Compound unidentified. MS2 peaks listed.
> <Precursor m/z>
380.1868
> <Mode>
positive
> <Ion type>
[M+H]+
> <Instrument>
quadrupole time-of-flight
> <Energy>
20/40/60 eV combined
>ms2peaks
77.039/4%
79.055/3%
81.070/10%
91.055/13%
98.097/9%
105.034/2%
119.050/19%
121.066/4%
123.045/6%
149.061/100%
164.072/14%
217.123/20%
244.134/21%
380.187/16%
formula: C23H25NO4
smiles: O=C(NCC1(c2ccc3c(c2)OCCO3)CCCC1)C1Cc2ccccc2O1
name: N-{[1-(2,3-dihydro-1,4-benzodioxin-6-yl)cyclopentyl]methyl}-2,3-dihydro-1-benzofuran-2-carboxamide
